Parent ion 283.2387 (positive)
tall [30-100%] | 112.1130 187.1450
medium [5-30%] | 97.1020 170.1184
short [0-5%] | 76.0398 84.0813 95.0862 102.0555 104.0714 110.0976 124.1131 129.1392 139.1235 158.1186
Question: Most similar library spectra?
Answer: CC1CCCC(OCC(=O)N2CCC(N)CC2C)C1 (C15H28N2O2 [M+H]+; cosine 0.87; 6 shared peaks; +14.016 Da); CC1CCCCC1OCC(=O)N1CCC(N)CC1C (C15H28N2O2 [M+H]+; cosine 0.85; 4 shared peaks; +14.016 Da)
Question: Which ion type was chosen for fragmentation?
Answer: [M+H]+
Question: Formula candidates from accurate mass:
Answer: C16H30N2O2 (+2.5 ppm), C9H27FN8O (+7.9 ppm)
Question: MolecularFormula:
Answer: C16H30N2O2
Question: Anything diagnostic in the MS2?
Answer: 84.0813 = tetrahydropyridinium (piperidine type)
Question: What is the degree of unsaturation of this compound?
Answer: 3
Question: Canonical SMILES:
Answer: CC(N)C1CCCN(C(=O)COC2CCCCC2C)C1
Question: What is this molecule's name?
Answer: 1-[3-(1-aminoethyl)piperidin-1-yl]-2-[(2-methylcyclohexyl)oxy]ethan-1-one
Question: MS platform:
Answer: Bruker timsTOF Pro 2
Question: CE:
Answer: 40 eV
Question: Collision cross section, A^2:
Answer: 174.3
